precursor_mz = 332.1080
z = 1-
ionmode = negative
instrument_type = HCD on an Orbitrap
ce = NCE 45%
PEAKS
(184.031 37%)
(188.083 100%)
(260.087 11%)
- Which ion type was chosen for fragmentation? [M-H]-
- State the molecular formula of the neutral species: C16H19N3O3S
- Detected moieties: ester; amide; aniline nitrogen; benzene ring; thiazole
- Structure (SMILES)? CCOC(=O)c1sc(NC(=O)c2ccc(N(C)C)cc2)nc1C
